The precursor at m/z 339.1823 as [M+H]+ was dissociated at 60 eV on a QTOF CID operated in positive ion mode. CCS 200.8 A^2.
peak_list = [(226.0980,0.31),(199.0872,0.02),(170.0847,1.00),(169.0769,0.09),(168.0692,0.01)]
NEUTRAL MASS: 338.1743
FORMULA: C19H22N4O2
FRAGMENTS: 226.0980 C13H12N3O+, 170.0847 C11H10N2+, 169.0769 C11H9N2+
SMILES: c1(Nc2ccncc2)ccc(C(=O)NCC(=O)N2CCCCC2)cc1
